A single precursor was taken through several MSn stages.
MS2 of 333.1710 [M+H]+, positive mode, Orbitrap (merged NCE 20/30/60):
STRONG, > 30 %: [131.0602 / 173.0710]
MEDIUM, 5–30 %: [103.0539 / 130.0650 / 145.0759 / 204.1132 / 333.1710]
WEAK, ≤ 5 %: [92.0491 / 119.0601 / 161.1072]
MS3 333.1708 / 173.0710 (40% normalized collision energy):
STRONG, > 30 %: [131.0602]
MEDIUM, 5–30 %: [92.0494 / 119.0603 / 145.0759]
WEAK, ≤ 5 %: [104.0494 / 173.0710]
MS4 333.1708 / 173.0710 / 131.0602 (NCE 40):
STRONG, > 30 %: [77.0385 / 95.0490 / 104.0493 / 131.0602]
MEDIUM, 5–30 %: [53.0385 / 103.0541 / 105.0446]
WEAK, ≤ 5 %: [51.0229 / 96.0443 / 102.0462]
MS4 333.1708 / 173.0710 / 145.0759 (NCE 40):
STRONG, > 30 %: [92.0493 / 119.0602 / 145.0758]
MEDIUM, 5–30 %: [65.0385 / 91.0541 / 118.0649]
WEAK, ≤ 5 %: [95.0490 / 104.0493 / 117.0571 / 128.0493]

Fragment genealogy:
C20H21N4O+, minus C10H12N2 gives C10H9N2O+, minus C2H2O gives C8H7N2+
C20H21N4O+, minus C10H12N2 gives C10H9N2O+, minus CO gives C9H9N2+
- Which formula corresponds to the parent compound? C20H20N4O
- Give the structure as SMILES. CC(c1cccc(C#N)c1)N(C)C(=O)CCc1[nH]nc2ccccc12
- Common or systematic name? N-[1-(3-cyanophenyl)ethyl]-3-(1H-indazol-3-yl)-N-methylpropanamide
